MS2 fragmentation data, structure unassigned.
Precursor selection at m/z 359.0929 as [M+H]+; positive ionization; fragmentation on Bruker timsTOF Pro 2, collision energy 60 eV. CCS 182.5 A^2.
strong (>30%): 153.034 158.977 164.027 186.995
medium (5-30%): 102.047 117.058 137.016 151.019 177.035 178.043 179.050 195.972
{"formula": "C16H20Cl2N2O3", "smiles": "O=C(NC1CCOCC1)N1CCOC(c2ccc(Cl)c(Cl)c2)C1"}
